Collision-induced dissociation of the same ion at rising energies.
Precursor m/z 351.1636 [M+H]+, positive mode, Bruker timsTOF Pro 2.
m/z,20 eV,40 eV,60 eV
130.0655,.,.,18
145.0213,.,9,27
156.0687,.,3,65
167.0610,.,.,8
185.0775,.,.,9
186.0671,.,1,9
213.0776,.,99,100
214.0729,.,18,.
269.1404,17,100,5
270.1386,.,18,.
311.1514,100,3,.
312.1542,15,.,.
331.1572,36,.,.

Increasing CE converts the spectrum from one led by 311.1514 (C17H19N4O2+) to one led by 213.0776 (C11H9N4O+).
{"fragments": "331.1572 C17H20FN4O2+; 311.1514 C17H19N4O2+; 213.0776 C11H9N4O+; 145.0213 C5H3F2N2O+", "formula": "C17H20F2N4O2", "smiles": "c1(NC(C)=O)cccc(NC(=O)c2nn(CC(C)C)cc2C(F)F)c1"}
